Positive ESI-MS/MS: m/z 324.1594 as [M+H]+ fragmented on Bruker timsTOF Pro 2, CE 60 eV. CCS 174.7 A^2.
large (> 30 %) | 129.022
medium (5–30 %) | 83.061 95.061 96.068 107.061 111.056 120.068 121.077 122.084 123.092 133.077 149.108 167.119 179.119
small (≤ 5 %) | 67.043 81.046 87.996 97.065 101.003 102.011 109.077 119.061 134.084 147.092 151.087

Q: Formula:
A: C15H22ClN5O
Q: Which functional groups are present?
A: secondary amine; imidazole; pyrazole; aryl chloride
Q: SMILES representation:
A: Cn1cc(Cl)c(CNCC2CCCOC2c2nccn2C)n1
